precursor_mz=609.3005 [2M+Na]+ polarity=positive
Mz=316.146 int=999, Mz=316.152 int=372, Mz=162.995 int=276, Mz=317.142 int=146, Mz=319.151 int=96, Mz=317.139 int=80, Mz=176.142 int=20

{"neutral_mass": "293.1562", "formula": "C15H23N3OS", "groups": "urea; piperidine; thiazole", "smiles": "Cc1csc(NC(=O)N2CCCC3(CCCCC3)C2)n1", "instrument": "Bruker timsTOF Pro 2", "collision_energy": "60 eV", "ccs": "252.5"}
